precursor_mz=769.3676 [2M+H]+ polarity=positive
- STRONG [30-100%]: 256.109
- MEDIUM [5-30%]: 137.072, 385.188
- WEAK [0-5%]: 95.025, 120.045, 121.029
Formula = C20H24N4O4
Precursor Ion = C40H49N8O8+
Fragments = 256.109 C14H14N3O2+, 137.072 C7H9N2O+, 120.045 C7H6NO+
Smiles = CC(C)n1ccc(C(=O)Nc2ccc(C(=O)N3CCC(C(=O)O)CC3)cc2)n1
Instrument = Bruker timsTOF Pro 2
Collision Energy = 60 eV
Ccs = 284.6
